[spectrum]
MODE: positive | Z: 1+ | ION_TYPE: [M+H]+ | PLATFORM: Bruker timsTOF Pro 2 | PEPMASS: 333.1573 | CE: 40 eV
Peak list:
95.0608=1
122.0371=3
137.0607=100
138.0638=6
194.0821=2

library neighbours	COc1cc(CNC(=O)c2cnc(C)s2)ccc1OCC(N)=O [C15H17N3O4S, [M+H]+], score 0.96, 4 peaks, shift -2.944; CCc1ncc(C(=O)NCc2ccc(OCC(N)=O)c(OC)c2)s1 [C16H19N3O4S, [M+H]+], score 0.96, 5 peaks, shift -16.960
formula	C16H20N4O4
fragments	137.0607 C8H9O2+
smiles	NC(=O)COc1ccc(CNC(=O)Cn2cc(C)cn2)cc1OC
name	2-(2-methoxy-4-{[2-(4-methyl-1H-pyrazol-1-yl)acetamido]methyl}phenoxy)acetamide
